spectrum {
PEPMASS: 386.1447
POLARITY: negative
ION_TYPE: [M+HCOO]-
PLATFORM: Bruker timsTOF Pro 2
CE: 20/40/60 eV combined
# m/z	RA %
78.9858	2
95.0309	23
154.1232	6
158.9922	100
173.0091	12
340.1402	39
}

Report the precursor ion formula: C18H25FNO5S-. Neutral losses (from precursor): CH2O2 (formic acid from the adduct) to 340.1402. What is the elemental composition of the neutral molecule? C17H24FNO3S. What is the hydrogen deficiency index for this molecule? 6. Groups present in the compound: amide; sulfone; benzene ring; aryl fluoride. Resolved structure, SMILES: CC1(C)CCC(C(=O)NCCS(=O)(=O)c2ccc(F)cc2)CC1.
